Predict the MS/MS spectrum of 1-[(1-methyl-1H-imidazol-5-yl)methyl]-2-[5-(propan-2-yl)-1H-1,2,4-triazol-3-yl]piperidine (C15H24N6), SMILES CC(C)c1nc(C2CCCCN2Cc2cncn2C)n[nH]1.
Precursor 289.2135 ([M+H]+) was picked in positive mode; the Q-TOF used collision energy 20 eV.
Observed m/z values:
#Product m/z	int
95.061	1.00
97.076	0.03
178.134	0.10
193.145	0.58
206.140	0.06
207.161	0.41
289.214	0.58
CCS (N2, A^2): 172.8
